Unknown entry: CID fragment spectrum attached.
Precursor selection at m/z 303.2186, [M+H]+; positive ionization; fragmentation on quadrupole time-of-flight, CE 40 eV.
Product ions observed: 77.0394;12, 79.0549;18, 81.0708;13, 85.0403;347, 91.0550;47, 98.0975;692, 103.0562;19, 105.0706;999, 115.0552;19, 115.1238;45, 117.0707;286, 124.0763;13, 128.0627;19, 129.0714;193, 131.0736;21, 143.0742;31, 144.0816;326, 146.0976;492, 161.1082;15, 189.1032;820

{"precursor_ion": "C17H27N4O+", "fragments": "189.1032 C11H13N2O+; 146.0976 C10H12N+; 144.0816 C10H10N+; 129.0714 C10H9+; 117.0707 C9H9+; 105.0706 C8H9+; 98.0975 C6H12N+; 85.0403 C3H5N2O+", "diagnostic_ions": "91.0550 = benzyl/tropylium", "formula": "C17H26N4O", "groups": "primary amine; secondary amine; urea; benzene ring; piperidine", "smiles": "NCC1CCN(C(=O)NCC2Cc3ccccc3CN2)CC1"}
